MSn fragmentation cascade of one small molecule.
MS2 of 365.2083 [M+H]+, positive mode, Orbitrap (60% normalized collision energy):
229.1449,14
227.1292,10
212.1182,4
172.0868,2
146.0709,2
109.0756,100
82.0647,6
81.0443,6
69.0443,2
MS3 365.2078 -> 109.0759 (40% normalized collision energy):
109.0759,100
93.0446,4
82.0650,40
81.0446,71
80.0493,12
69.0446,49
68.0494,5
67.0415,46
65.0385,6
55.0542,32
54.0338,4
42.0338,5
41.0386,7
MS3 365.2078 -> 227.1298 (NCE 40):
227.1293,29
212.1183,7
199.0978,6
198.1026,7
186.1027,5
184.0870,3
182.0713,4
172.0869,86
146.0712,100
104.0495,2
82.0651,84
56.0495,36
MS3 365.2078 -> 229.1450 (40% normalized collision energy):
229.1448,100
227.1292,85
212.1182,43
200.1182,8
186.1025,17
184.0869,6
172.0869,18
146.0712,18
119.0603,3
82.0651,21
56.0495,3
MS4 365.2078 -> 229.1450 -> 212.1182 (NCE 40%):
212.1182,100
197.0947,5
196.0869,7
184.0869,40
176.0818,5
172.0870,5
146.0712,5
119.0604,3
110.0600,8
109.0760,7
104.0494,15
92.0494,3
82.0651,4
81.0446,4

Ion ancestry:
C20H25N6O+ -(C14H16N4O)-> C6H9N2+
C20H25N6O+ -(C7H10N2O)-> C13H15N4+
C20H25N6O+ -(C7H8N2O)-> C13H17N4+ -(H3N)-> C13H14N3+
Q: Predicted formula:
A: C20H24N6O
Q: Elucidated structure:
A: CC(C)(C(=O)N1CCC(c2nc(-c3ccccc3)n[nH]2)CC1)c1cnc[nH]1
